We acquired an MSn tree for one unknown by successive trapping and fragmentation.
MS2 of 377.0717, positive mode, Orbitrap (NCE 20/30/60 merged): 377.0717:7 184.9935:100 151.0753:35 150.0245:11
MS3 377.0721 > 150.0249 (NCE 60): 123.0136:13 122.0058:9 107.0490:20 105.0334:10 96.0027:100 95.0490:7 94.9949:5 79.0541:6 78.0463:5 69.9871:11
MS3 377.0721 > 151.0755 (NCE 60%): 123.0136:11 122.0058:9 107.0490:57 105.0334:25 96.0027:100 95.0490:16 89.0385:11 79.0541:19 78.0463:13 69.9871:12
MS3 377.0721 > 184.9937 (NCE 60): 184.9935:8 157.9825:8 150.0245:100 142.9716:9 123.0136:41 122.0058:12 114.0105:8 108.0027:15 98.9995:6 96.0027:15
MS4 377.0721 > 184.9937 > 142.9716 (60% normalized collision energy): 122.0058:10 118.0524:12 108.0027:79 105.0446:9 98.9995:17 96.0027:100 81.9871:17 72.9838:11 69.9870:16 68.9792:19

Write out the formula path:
C18H18ClN2O3S+ -(C11H12ClO3)-> C7H6N2S+
C18H18ClN2O3S+ -(C9H7ClN2OS)-> C9H11O2+
C18H18ClN2O3S+ -(C11H12O3)-> C7H6ClN2S+ -(CH2N2)-> C6H4ClS+
1. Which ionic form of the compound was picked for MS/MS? [M+H]+
2. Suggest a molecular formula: C18H17ClN2O3S
3. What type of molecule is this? Benzene and substituted derivatives / Methoxybenzenes
4. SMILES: COc1ccc(CCC(=O)Nc2nc3ccc(Cl)cc3s2)cc1OC
